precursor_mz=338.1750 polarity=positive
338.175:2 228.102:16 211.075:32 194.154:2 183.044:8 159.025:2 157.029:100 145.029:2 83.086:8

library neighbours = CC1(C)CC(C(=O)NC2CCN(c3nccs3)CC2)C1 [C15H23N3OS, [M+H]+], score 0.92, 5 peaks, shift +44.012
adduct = [M+H]+
candidate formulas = C16H24ClN5O (+2.3 ppm), C19H22F3NO (+7.0 ppm), C10H23N7O6 (-9.7 ppm); 36 CHNOPSFCl formulas within 10 ppm
formula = C16H24ClN5O
precursor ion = C16H25ClN5O+
fragments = 228.102 C9H15ClN5+, 211.075 C9H12ClN4+, 157.029 C5H6ClN4+
smiles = Nc1ncnc(N2CCC(NC(=O)CC3CCCC3)CC2)c1Cl
instrument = Bruker timsTOF Pro 2
collision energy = 40 eV
ccs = 181.3
